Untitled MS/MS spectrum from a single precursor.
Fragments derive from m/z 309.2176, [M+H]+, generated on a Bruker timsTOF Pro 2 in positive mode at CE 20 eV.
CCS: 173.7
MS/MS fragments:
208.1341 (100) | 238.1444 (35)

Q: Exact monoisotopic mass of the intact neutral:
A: 308.2100
Q: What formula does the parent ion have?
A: C17H29N2O3+
Q: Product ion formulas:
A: 238.1444 C13H20NO3+; 208.1341 C12H18NO2+
Q: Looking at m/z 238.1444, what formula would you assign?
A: C13H20NO3+
Q: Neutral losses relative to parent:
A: C4H9N (pyrrolidine) to 238.1444
Q: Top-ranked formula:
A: C17H28N2O3
Q: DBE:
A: 5
Q: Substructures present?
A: amide, alcohol, piperidine, pyrrolidine
Q: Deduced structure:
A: O=C(C1CCCCC1C(=O)N1CCCC(O)C1)N1CCCC1
